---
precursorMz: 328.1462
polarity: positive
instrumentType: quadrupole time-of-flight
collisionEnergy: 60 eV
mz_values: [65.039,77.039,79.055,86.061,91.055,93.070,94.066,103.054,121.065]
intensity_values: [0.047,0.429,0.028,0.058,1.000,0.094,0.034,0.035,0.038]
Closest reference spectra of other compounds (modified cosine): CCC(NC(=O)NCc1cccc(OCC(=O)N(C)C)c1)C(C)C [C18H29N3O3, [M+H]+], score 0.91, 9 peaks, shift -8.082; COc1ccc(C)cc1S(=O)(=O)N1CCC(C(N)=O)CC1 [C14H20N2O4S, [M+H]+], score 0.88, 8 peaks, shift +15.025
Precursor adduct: [M+H]+
Identify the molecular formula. C18H18FN3O2
Write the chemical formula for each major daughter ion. 93.070 C7H9+; 91.055 C7H7+; 86.061 C4H8NO+; 77.039 C6H5+; 65.039 C5H5+
What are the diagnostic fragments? 91.055 = benzyl/tropylium; 77.039 = phenyl
In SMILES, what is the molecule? CN(C)C(=O)COc1cccc(CNc2cccc(F)c2C#N)c1
